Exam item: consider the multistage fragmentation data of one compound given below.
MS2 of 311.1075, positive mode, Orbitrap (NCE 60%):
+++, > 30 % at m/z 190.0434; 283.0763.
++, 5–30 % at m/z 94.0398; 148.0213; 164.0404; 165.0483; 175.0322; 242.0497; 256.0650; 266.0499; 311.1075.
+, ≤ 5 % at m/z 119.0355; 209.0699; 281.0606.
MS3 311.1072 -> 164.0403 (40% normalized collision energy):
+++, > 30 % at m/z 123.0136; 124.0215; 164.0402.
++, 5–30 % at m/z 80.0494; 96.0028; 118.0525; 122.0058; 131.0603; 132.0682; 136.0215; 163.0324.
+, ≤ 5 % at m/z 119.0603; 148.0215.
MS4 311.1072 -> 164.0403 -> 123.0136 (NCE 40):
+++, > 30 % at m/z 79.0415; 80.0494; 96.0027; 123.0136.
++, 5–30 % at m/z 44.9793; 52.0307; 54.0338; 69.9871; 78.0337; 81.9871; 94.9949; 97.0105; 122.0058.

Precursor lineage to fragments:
C15H15N6S+ -(C7H7N4)-> C8H8N2S+ -(C2H3N)-> C6H5NS+
{"adduct": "[M+H]+", "formula": "C15H14N6S", "smiles": "n1(CC)cnc2c(Nc3ccc4sc(C)nc4c3)ncnc21"}
